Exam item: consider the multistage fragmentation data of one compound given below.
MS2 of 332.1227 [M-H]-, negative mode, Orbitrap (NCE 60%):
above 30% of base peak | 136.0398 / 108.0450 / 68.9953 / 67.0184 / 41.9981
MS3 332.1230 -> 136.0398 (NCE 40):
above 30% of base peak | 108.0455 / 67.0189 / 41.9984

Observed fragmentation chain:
C14H17F3N3O3- -(C7H11F3N2O)-> C7H6NO2-
formula	C14H18F3N3O3
smiles	CC(NC(=O)c1ccoc1)C(=O)N1CCN(CC(F)(F)F)CC1
